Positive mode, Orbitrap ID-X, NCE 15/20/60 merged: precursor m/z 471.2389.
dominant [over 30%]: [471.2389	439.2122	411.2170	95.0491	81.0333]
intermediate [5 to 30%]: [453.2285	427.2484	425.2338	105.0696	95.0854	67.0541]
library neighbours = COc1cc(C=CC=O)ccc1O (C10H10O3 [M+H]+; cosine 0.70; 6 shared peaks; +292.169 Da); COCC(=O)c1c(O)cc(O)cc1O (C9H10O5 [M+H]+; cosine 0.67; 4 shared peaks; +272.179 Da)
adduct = [M+H]+
neutral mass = 470.2305
formula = C27H34O7
fragments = 453.2285 C27H33O6+; 439.2122 C26H31O6+; 427.2484 C26H35O5+; 425.2338 C26H33O5+; 411.2170 C25H31O5+; 95.0854 C7H11+; 95.0491 C6H7O+; 81.0333 C5H5O+
np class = Terpenoids; Triterpenoids
groups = ester, lactone, ketone, methoxy, furan
smiles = C=C1C2CCC3(C)C(c4ccoc4)OC(=O)CC13OC1CC(=O)C(C)(C)C(CC(=O)OC)C12C
name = Methyl angolensate
reported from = Swietenia mahagoni, Khaya senegalensis, Entandrophragma angolense, Xylocarpus granatum and 5 more
